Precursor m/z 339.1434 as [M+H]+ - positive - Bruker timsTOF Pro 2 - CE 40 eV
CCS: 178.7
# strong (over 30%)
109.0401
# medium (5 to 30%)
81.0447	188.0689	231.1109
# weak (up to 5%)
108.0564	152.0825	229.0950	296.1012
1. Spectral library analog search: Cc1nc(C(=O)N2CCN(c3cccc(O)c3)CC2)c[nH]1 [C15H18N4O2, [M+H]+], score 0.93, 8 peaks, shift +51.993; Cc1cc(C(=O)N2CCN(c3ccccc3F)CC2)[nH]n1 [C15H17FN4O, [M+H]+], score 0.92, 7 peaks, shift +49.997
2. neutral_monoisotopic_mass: 338.1354
3. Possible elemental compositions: C16H17F3N4O (+2.0 ppm), C10H19F5N4O3 (-4.8 ppm), C9H20FN8O3P (-5.6 ppm); 57 CHNOPSFCl formulas within 10 ppm
4. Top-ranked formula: C16H17F3N4O
5. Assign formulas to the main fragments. 231.1109 C11H14F3N2+; 188.0689 C9H9F3N+; 109.0401 C5H5N2O+; 81.0447 C4H5N2+
6. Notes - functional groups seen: amide, aniline nitrogen, benzene ring, piperazine, imidazole, trifluoromethyl
7. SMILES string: Cc1ncc(C(=O)N2CCN(c3cccc(C(F)(F)F)c3)CC2)[nH]1
